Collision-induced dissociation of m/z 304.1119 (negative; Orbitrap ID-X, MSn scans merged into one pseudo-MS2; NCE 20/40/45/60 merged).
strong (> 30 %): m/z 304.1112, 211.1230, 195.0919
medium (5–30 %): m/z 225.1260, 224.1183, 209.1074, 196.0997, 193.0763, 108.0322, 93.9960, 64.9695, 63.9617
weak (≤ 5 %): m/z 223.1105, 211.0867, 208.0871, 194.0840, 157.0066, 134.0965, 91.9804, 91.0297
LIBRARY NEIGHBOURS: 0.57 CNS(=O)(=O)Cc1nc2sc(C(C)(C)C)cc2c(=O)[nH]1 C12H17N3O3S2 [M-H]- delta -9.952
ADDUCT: [M-H]-
NEUTRAL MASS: 305.1198
CANDIDATE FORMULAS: C14H21ClFNO3 (-0.7 ppm), C10H20ClN7S (+0.8 ppm), C15H19N3O2S (-2.0 ppm), C7H21ClFN7OS (-3.0 ppm); 21 CHNOPSFCl formulas within 5 ppm
FORMULA: C15H19N3O2S
FRAGMENTS: 211.1230 C14H15N2-, 209.1074 C14H13N2-, 195.0919 C13H11N2-, 193.0763 C13H9N2-, 64.9695 HO2S-
CLASS: Pyridinesulfonamides
GROUPS: aniline nitrogen; sulfonamide; benzene ring; pyridine
SMILES: CNS(=O)(=O)c1cccnc1Nc1cccc(C(C)C)c1
